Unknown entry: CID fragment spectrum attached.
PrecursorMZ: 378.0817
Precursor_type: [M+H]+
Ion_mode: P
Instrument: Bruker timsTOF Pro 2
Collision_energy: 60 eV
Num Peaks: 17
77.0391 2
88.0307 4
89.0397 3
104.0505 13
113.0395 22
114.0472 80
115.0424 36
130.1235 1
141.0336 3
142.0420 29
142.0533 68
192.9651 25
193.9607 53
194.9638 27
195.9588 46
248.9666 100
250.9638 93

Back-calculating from [M+H]+, 378.0817 - 1.0073 yields a neutral mass of 377.0744 Da.
The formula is C17H20BrN3O2 (+1.4 ppm, RDBE 9).
The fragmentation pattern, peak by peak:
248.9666 C10H6BrN2O+, loss of C7H15NO
142.0533 C9H6N2+, loss of C8H15BrNO2
104.0505 C7H6N+, loss of C10H15BrN2O2
Fragmentation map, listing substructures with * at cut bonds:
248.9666 *C(=O)c1[nH]nc(-c2ccccc2)c1Br
142.0533 *c1[nH]nc(-c2ccccc2)c1*
With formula C17H20BrN3O2, the structure that explains the spectrum is n1[nH]c(C(=O)N(CC)CC2CCOC2)c(Br)c1-c1ccccc1.
Stereo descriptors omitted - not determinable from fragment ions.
